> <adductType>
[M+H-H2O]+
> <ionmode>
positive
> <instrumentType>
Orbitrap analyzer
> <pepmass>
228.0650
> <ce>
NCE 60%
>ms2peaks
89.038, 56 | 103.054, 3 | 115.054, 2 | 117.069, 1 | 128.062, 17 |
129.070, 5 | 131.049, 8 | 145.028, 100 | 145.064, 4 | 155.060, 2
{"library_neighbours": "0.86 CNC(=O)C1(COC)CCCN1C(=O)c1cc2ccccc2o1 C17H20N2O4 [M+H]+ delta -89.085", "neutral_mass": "245.0688", "formula": "C13H11NO4", "smiles": "O=C(NC1(C(=O)O)CC1)c1cc2ccccc2o1"}
